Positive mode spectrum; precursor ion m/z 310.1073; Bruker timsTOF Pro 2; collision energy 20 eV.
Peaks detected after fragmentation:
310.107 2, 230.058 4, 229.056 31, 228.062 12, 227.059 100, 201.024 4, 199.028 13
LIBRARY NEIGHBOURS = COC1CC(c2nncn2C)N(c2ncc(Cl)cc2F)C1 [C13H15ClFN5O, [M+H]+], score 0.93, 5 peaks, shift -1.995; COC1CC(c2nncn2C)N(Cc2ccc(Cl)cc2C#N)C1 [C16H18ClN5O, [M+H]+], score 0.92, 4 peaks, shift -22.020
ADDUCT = [M+H]+
FORMULA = C13H16ClN5O2
FRAGMENTS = 227.059 C10H12ClN2O2+, 199.028 C8H8ClN2O2+
SMILES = CCOc1ncc(C(=O)NCCn2cnnc2C)cc1Cl
